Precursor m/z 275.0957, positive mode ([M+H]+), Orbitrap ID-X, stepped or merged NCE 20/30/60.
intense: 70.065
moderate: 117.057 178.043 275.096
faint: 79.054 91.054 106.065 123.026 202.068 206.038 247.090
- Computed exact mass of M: 274.0888
- Neutral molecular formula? C13H14N4OS
- Product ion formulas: 178.043 C8H8N3S+; 70.065 C4H8N+
- SMILES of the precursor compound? O=C(Nc1snnc1-c1ccccc1)C1CCCN1
